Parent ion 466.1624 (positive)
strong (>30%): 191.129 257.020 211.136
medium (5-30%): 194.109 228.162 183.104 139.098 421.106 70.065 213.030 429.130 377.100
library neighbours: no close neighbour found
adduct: [M+H]+
formula: C20H22F3N7OS
fragments: 228.162 C10H19FN5+; 211.136 C10H16FN4+; 194.109 C10H13FN3+; 191.129 C10H15N4+; 183.104 C8H12FN4+
smiles: Cn1ncc(NC(=O)c2nc(-c3c(F)cccc3F)sc2N)c1N1CCC(N)C(F)CC1
instrument: Orbitrap ID-X
collision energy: NCE 30%
